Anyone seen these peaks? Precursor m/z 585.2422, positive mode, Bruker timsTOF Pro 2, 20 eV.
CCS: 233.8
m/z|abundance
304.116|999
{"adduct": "[2M+Na]+", "formula": "C14H19NO5"}
